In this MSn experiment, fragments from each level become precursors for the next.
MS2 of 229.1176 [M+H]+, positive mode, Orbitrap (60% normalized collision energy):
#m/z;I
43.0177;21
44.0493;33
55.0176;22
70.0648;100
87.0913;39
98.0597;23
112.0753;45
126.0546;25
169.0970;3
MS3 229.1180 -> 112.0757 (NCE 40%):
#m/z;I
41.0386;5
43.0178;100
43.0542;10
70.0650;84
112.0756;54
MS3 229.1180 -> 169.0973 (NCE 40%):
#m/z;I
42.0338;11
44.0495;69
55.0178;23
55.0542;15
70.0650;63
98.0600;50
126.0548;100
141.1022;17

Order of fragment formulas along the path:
C10H17N2O4+ -(C4H7NO3)-> C6H10NO+
C10H17N2O4+ -(C2H4O2)-> C8H13N2O2+
Deduce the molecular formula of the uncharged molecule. C10H16N2O4. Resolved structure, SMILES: CC(=O)N1CCN(C(=O)CCC(=O)O)CC1.
